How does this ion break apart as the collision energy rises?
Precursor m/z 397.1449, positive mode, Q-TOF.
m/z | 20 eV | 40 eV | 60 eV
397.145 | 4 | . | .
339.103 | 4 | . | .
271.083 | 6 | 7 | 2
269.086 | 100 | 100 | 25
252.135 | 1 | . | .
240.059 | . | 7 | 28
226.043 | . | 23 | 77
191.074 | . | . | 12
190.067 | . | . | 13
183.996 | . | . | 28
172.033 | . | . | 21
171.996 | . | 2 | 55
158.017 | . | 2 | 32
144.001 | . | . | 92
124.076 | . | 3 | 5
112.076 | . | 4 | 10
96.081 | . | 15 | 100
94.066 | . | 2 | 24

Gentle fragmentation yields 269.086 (C13H15ClFN2O+) as the main ion, while stronger fragmentation makes 96.081 (C6H10N+) the main ion.
The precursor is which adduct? [M+H]+. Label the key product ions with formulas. 269.086 C13H15ClFN2O+, 240.059 C12H12ClFNO+, 226.043 C11H10ClFNO+, 190.067 C11H9FNO+, 183.996 C8H4ClFNO+, 172.033 C8H8ClFN+, 171.996 C7H4ClFNO+, 158.017 C7H6ClFN+. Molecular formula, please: C18H22ClFN4O3. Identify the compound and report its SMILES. COC(C)c1noc(CN2CCC(C(=O)Nc3ccc(F)c(Cl)c3)CC2)n1. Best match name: N-(3-chloro-4-fluorophenyl)-1-{[3-(1-methoxyethyl)-1,2,4-oxadiazol-5-yl]methyl}piperidine-4-carboxamide.
